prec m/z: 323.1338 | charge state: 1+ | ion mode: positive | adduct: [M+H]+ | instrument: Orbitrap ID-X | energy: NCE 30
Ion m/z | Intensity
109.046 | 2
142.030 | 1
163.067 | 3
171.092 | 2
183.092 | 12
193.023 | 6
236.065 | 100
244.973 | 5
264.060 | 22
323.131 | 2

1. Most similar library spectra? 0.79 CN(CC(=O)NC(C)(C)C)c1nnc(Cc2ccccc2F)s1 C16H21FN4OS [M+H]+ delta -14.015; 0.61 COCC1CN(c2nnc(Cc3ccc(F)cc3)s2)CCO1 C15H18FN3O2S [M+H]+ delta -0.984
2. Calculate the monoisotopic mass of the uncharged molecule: 322.1264
3. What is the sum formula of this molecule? C15H19FN4OS
4. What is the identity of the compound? 2-({5-[(4-fluorophenyl)methyl]-1,3,4-thiadiazol-2-yl}(methyl)amino)-N-(propan-2-yl)acetamide
5. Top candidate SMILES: CC(C)NC(=O)CN(C)c1nnc(Cc2ccc(F)cc2)s1
